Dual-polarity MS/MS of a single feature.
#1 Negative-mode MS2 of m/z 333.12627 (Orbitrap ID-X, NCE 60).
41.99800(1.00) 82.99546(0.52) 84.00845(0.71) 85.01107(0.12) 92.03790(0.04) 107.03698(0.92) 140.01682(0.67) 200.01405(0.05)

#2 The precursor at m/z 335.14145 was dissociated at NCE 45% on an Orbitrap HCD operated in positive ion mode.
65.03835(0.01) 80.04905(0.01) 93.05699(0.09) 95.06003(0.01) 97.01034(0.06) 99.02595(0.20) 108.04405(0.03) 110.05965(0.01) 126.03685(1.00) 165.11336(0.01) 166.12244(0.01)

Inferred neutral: 334.1335 from 333.12627 as [M-H]-, 334.1342 from 335.14145 as [M+H]+
Question: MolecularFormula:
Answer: C17H22N2O3S
Question: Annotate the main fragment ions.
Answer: from the [M-H]- precursor, 140.01682 C6H6NOS-, 107.03698 C6H5NO-, 84.00845 C3H2NO2-, 82.99546 C4H3S-, 41.99800 CNO-
Question: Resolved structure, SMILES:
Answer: C(O)(CNC(=O)Nc1ccc(OCCCC)cc1)c1cccs1
